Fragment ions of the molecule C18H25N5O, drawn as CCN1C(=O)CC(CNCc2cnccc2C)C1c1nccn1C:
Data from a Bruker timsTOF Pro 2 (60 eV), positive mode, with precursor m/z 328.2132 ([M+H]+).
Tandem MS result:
77.038: 16 <C6H5+>
79.054: 13
83.060: 19 <C4H7N2+>
106.065: 100 <C7H8N+>
112.075: 6 <C6H10NO+>
121.076: 51 <C7H9N2+>
Collision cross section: 173.8
